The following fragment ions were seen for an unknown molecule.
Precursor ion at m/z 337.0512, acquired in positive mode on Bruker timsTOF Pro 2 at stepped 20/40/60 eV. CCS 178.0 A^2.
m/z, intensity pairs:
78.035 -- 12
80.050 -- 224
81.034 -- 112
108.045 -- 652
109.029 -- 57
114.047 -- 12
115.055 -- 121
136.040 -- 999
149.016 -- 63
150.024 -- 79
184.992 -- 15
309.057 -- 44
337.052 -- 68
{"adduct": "[M+H]+", "formula": "C16H14Cl2N2O2", "smiles": "C1CC1c1ncoc1C(=O)NC1(c2ccc(Cl)c(Cl)c2)CC1"}
